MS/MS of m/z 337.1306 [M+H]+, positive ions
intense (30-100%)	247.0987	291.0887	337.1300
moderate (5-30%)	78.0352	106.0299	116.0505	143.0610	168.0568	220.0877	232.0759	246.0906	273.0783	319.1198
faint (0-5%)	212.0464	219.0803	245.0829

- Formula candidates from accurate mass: C13H19F3N4OS (+0.5 ppm), C18H16N4O3 (+3.2 ppm), C13H22FN2O5P (-5.1 ppm), C15H22F2O4S (+7.8 ppm), C12H21ClN4O5 (+9.7 ppm); 65 CHNOPSFCl formulas within 10 ppm
- Which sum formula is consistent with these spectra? C18H16N4O3
- Assigned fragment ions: 291.0887 C16H11N4O2+; 247.0987 C15H11N4+; 106.0299 C6H4NO+
- Precursor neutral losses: C2H6O (ethanol) to 291.0887
- Which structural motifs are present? ester; amide; benzene ring; pyridine; pyrazole
- Identify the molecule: ethyl 1-[2-(pyridine-4-amido)phenyl]-1H-pyrazole-3-carboxylate
- Report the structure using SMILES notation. C(=O)(OCC)c1ccn(-c2ccccc2NC(=O)c2ccncc2)n1
- Instrument: Bruker timsTOF Pro 2
- Collision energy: stepped 20/40/60 eV
- CCS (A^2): 181.3
